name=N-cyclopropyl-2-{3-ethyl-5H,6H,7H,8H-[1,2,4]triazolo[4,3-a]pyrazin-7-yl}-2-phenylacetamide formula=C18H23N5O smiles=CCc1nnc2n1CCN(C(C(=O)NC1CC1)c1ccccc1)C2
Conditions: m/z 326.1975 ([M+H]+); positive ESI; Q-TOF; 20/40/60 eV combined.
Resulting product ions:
big peaks: m/z 152.106	326.198 [C18H24N5O+]
mid-size peaks: m/z 91.055 [C7H7+]	103.055 [C8H7+]	104.062 [C8H8+]	110.072 [C5H8N3+]	124.088 [C6H10N3+]	125.093	128.063 [C10H8+]	129.070 [C10H9+]	130.068 [C9H8N+]	137.083 [C6H9N4+]	146.097 [C10H12N+]	151.099 [C7H11N4+]	241.146 [C14H17N4+]
small peaks: m/z 127.055 [C10H7+]	131.077	215.129 [C12H15N4+]
